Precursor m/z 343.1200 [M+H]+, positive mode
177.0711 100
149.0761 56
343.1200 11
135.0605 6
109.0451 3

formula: C17H15FN4O3
fragments: 149.0761 C10H10F+, 135.0605 C9H8F+
smiles: Cn1cc(-c2noc(C3(Cc4ccc(F)cc4)CC3)n2)c(=O)[nH]c1=O
instrument: Orbitrap ID-X
collision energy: NCE 20
